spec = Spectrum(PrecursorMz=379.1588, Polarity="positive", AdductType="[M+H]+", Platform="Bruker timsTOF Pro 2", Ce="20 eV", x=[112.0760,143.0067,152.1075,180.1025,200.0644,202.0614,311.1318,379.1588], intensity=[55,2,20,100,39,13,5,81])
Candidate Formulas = C15H21F3N4O4 (+0.1 ppm), C20H24ClFN2O2 (+1.3 ppm), C13H27FO11 (-5.9 ppm), C9H28ClN8O2PS (+8.8 ppm), C12H25ClF2N4O5 (+8.9 ppm); 107 CHNOPSFCl formulas within 10 ppm
Formula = C20H24ClFN2O2
Fragments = 200.0644 C10H12ClFN+; 180.1025 C10H14NO2+; 112.0760 C6H10NO+
Smiles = O=C(C1CC1)N1CCC(C(=O)N(Cc2c(F)cccc2Cl)C2CC2)CC1
